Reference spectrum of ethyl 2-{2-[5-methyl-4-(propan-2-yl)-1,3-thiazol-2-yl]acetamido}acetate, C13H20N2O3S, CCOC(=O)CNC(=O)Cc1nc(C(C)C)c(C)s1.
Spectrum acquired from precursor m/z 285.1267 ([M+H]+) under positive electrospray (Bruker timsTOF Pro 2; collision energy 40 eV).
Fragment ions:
+ <5%: 93.0708 / 114.0499 | ++ 5-30%: 99.0270 / 113.0426 / 121.0892 / 139.0458 / 182.0642 | +++ >30%: 154.0691
CCS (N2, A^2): 168.8
